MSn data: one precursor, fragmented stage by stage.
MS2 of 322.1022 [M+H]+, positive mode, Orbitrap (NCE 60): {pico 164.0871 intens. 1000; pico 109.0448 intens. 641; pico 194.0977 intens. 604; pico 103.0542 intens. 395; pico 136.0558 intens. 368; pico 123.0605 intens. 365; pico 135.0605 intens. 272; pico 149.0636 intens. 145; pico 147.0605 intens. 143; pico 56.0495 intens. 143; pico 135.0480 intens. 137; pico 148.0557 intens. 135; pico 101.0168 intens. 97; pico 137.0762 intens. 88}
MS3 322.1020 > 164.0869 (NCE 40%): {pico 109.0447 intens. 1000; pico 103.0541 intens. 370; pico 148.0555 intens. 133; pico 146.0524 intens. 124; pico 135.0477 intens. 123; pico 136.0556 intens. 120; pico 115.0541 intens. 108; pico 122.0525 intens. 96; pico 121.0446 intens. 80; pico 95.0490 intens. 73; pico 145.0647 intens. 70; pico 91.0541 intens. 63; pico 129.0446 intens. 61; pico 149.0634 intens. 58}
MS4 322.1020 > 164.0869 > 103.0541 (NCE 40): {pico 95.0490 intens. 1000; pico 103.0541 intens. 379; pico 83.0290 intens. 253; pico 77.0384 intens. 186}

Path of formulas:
C15H17FN3O2S+ -(C5H6N2O2S)-> C10H11FN+ -(C2H4FN)-> C8H7+
Q: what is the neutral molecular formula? C15H16FN3O2S
Propose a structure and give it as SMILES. O=C(CN1CCOC(c2cccc(F)c2)C1)Nc1nccs1
